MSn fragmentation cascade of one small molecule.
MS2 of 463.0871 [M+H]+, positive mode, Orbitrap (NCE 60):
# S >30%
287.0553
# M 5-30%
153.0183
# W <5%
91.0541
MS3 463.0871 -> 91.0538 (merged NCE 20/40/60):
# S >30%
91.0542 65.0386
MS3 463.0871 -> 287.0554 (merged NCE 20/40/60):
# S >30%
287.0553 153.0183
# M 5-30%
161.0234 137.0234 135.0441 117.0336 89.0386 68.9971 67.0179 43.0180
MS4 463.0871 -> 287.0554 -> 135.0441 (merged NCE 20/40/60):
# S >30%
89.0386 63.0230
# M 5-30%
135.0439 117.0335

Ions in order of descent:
C21H19O12+ -(C6H8O6)-> C15H11O6+ -(C7H4O4)-> C8H7O2+
Molecular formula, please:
C21H18O12
Class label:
Flavonoid glycosides
Propose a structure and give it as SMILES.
O=C(O)C1OC(Oc2cc(-c3cc(=O)c4c(O)cc(O)cc4o3)ccc2O)C(O)C(O)C1O
Which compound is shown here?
Luteolin 3'-o-glucuronide
What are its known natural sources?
Salvia officinalis, Salvia rosmarinus, among others
